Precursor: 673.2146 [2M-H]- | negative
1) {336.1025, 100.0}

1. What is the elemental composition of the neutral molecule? C15H19N3O4S
2. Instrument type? Bruker timsTOF Pro 2
3. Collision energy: 20 eV
4. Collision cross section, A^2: 244.4
